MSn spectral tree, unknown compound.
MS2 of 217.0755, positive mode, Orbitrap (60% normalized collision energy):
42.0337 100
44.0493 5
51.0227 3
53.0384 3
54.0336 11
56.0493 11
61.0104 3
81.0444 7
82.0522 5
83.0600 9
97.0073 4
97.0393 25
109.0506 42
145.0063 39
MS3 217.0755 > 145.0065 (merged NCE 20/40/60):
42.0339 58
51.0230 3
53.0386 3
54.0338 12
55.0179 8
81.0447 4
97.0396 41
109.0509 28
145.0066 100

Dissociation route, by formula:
C7H13N4O2S+ -(C3H8N2)-> C4H5N2O2S+
Question: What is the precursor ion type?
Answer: [M+H]+
Question: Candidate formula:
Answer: C7H12N4O2S
Question: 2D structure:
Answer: Cn1cc(S(=O)(=O)N2CC(N)C2)cn1
